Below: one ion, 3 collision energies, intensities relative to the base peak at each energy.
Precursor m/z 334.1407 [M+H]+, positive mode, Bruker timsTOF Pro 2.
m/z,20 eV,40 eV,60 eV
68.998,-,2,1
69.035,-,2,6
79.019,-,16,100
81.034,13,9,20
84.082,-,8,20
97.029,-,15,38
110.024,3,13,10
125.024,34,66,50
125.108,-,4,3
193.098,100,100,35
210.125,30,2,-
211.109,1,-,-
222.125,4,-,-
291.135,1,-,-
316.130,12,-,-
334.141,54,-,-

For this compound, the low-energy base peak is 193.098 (C10H13N2O2+) and the high-energy base peak is 79.019 (C5H3O+).
Q: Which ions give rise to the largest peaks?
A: 316.130 C16H18N3O4+; 210.125 C10H16N3O2+; 193.098 C10H13N2O2+; 125.024 C6H5O3+; 110.024 C5H4NO2+; 97.029 C5H5O2+; 81.034 C5H5O+; 79.019 C5H3O+
Q: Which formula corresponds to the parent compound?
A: C16H19N3O5
Q: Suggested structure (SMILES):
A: Cc1nc(C(C)(C)C)[nH]c(=O)c1C(=O)NCc1ccc(C(=O)O)o1
